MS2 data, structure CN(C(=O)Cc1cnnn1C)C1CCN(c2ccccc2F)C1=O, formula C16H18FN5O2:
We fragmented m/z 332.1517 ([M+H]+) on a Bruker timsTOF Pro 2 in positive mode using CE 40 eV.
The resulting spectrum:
small, ≤ 5 %: 82.066 [C5H8N+], 127.087 [C6H11N2O+], 150.072 [C9H9FN+], 205.115 [C12H14FN2+], 304.147
medium, 5–30 %: 68.050 [C4H6N+], 122.041 [C7H5FN+], 125.065 [C7H8FN+], 126.079, 178.067 [C10H9FNO+]
large, > 30 %: 96.045, 124.052
